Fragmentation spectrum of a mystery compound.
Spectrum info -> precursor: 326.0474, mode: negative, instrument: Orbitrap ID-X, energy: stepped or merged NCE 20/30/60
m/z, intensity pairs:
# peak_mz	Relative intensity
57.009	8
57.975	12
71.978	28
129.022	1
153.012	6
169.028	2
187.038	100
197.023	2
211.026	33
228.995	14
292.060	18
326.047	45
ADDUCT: [M-H]-
FORMULA: C12H14ClN5O2S
SMILES: Cc1c(Cl)c(C(=O)NNC(=S)NCc2ccco2)nn1C
